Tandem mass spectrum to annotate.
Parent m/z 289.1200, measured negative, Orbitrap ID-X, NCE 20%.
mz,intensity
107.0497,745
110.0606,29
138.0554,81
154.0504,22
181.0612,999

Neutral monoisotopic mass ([M-H]-): 289.1200 + 1.0073 = 290.1273 Da
15 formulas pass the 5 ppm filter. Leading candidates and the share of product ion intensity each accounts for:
C10H21F3N2O2S -1.1 ppm, 54%
C7H20ClFN6O3 +1.1 ppm, 53%
C12H19FN2O5 -1.8 ppm, 100%
C15H18N2O4 +2.1 ppm, 100%
C13H20F2N2OS +2.9 ppm, 96%
Tie-break: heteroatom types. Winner C15H18N2O4 (+2.1 ppm, RDBE 8); runner-up C12H19FN2O5 needs more element kinds.
How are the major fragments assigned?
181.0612 C8H9N2O3-, loss of C7H8O
138.0554 C7H8NO2-, loss of C8H9NO2
107.0497 C7H7O-, loss of C8H10N2O3
Fragment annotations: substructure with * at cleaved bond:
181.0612 *CCC(=O)NC1CCC(=O)NC1=O
107.0497 *Oc1ccc(C)cc1
Conclusion: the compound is O(CCC(=O)NC1CCC(=O)NC1=O)c1ccc(C)cc1, formula C15H18N2O4.
